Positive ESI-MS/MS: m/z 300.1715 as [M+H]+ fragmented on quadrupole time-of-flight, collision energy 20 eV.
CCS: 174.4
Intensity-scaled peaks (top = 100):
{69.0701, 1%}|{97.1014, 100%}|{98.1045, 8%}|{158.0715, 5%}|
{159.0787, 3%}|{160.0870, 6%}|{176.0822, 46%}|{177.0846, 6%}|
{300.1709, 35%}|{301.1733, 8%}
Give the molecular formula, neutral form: C17H21N3O2. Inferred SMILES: CCC1(c2nc(-c3ccccc3NC(C)=O)no2)CCCC1.
